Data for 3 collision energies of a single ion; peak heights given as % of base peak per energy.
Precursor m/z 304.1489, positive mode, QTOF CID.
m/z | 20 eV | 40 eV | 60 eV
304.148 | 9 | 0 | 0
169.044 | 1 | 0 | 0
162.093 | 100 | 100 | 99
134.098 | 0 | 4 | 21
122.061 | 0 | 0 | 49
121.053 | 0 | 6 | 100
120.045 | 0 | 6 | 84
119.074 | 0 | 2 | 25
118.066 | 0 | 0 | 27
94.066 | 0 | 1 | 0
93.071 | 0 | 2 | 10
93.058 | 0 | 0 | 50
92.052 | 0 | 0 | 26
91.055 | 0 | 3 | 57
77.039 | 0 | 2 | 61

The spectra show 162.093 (C10H12NO+) as the strongest signal at low energy, with 121.053 (C7H7NO+) taking its place at high energy.
Q: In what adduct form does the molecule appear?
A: [M+H]+
Q: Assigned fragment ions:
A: 162.093 C10H12NO+; 134.098 C9H12N+; 122.061 C7H8NO+; 121.053 C7H7NO+; 120.045 C7H6NO+; 119.074 C8H9N+; 118.066 C8H8N+; 93.058 C6H7N+
Q: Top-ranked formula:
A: C16H21N3OS
Q: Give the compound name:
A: 1-cyclopropyl-N-(4-ethyl-5-methyl-1,3-thiazol-2-yl)-2,5-dimethyl-1H-pyrrole-3-carboxamide
Q: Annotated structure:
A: c1c(C(=O)Nc2nc(CC)c(C)s2)c(C)n(C2CC2)c1C
